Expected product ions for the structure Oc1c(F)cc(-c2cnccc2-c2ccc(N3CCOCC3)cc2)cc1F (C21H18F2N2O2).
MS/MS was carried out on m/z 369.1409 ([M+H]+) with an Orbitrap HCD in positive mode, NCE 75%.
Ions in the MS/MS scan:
strong (>30%): 269.089 282.073 283.081 297.091 298.092 311.100 323.100 369.142
medium (5-30%): 154.065 235.080 245.065 249.083 254.078 268.094 270.073 284.089 296.089 312.084 325.116
